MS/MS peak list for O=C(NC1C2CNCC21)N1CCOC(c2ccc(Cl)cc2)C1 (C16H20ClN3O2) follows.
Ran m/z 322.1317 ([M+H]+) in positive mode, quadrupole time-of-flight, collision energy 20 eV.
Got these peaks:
tall (over 30%):
125.0713 [C6H9N2O+] / 198.0688 [C10H13ClNO+] / 224.0477 [C11H11ClNO2+] / 293.1058 [C15H18ClN2O2+]
medium (5 to 30%):
82.0652 [C5H8N+]
Collision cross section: 183.5
